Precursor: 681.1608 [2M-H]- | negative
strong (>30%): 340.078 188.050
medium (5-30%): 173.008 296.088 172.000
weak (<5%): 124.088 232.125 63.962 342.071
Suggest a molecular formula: C14H16FN3O4S. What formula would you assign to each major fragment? 188.050 C6H10N3O2S-; 173.008 C7H6FO2S-; 124.088 C6H10N3-. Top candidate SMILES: CCc1nn(C)cc1NS(=O)(=O)c1cc(F)c(C)c(C(=O)O)c1. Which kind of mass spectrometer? Bruker timsTOF Pro 2. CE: 20/40/60 eV combined. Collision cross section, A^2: 240.2.
